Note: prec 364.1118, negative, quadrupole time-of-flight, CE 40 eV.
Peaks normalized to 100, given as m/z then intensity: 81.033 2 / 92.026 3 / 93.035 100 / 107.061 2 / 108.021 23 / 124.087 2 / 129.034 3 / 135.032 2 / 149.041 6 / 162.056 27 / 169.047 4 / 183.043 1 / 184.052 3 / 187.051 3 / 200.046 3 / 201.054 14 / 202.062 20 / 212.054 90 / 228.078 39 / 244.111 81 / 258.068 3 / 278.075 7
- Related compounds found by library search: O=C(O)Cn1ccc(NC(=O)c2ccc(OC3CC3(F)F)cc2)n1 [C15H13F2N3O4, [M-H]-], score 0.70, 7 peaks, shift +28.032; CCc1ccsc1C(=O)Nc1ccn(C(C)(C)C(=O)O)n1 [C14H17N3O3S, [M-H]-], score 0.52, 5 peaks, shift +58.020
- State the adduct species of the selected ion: [M-H]-
- Which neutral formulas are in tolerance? C17H17F2N3O4 (+1.0 ppm), C9H22ClF2N7O2S (-5.9 ppm), C13H27ClF2NO2PS (+9.3 ppm), C11H24FNO9S (+9.6 ppm); 103 CHNOPSFCl formulas within 10 ppm
- Identify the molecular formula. C17H17F2N3O4
- Determine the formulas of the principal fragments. 228.078 C12H10N3O2-; 212.054 C10H8F2NO2-; 162.056 C9H8NO2-
- Putative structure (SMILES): CC(C)(C(=O)O)n1ccc(NC(=O)c2ccc(OC3CC3(F)F)cc2)n1
